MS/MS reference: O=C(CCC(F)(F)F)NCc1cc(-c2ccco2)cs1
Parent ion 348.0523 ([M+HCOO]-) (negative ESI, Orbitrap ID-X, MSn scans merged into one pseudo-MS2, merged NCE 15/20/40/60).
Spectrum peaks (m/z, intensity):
DOMINANT (over 30%) at m/z 44.998,99.013,262.034 [C13H9FNO2S-],282.040 [C13H10F2NO2S-],302.046 [C13H11F3NO2S-].
INTERMEDIATE (5 to 30%) at m/z 79.006,112.020 [C5H3FNO-],149.007 [C8H5OS-],214.033 [C12H8NOS-],242.028 [C13H8NO2S-].
MINOR (up to 5%) at m/z 121.012 [C7H5S-],150.002 [C7H4NOS-],163.022 [C9H7OS-],188.017 [C10H6NOS-],215.017 [C12H7O2S-].
